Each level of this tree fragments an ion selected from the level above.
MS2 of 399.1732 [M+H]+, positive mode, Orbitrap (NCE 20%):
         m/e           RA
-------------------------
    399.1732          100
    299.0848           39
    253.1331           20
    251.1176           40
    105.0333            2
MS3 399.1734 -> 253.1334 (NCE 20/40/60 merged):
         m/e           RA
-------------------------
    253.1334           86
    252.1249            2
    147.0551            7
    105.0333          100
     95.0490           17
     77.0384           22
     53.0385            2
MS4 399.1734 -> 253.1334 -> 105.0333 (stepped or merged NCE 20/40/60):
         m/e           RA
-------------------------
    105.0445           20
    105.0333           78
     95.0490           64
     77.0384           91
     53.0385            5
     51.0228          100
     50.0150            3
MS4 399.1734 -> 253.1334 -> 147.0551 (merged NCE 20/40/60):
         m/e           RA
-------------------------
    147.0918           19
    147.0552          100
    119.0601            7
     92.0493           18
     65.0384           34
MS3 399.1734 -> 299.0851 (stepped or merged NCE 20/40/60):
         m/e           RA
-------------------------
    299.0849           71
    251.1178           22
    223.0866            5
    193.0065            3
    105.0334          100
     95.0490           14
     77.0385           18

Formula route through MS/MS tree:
C22H27N2O3S+ -(C6H10O2S)-> C16H17N2O+ -(C9H12N2)-> C7H5O+
C22H27N2O3S+ -(C6H12O)-> C16H15N2O2S+
Which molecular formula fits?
C22H26N2O3S
Identify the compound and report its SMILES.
O=C(c1ccccc1)N1CCCc2ccc(NS(=O)(=O)C3CCCCC3)cc21
